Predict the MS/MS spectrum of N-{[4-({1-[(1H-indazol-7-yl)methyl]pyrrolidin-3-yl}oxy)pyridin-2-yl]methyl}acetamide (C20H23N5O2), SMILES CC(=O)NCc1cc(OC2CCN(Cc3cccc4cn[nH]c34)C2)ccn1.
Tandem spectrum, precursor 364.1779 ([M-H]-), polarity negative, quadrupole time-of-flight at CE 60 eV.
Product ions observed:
medium: 107.0380 | tall: 94.0303 [C5H4NO-] 123.0562 [C6H7N2O-]
CCS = 184.9
